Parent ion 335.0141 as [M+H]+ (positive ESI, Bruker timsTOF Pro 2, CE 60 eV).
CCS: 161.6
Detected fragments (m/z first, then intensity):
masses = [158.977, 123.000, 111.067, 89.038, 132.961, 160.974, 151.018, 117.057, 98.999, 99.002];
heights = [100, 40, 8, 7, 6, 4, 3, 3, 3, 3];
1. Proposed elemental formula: C11H12Cl2N4O2S
2. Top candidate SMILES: Cc1nc(NS(=O)(=O)Cc2c(Cl)cccc2Cl)n(C)n1
